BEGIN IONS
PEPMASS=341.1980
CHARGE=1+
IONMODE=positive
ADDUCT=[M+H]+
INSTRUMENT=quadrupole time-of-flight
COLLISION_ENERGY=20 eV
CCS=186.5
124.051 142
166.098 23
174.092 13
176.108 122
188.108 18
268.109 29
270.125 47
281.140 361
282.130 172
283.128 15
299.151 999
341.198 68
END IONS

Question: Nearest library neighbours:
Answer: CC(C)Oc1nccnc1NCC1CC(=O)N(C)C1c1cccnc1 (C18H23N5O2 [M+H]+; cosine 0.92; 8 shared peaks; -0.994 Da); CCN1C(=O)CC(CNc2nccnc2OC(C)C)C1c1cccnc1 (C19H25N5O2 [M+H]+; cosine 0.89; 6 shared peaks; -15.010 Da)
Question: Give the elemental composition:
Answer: C19H24N4O2
Question: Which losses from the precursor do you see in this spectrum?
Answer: C3H6 (propene) to 299.151
Question: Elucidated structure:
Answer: c1(OC(C)C)nccnc1NCC1CC(=O)N(C)C1c1ccccc1
